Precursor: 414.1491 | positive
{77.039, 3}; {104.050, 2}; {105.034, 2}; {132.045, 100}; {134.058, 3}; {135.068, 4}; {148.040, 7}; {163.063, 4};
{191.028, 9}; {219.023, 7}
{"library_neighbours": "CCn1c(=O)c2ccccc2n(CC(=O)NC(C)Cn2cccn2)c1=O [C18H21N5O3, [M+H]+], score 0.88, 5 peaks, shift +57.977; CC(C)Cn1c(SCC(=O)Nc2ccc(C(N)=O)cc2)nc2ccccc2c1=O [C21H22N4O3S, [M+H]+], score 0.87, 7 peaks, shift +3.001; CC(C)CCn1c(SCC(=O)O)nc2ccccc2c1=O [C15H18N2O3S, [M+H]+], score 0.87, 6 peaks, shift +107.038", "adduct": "[M+H]+", "neutral_mass": "413.1409", "candidate_formulas": "C15H28ClF4NO3S (+0.9 ppm), C18H21F6NO3 (-1.8 ppm), C21H23N3O4S (+2.2 ppm); 161 CHNOPSFCl formulas within 10 ppm", "formula": "C21H23N3O4S", "fragments": "191.028 C9H7N2OS+, 163.063 C9H9NO2+, 148.040 C8H6NO2+, 135.068 C8H9NO+, 134.058 C8H8NO+, 132.045 C8H6NO+", "groups": "amide, methoxy, thioether, benzene ring, pyrimidine", "smiles": "CCCn1c(SCC(=O)Nc2ccc(OC)c(OC)c2)nc2ccccc2c1=O", "instrument": "Bruker timsTOF Pro 2", "collision_energy": "60 eV", "ccs": "201.8"}
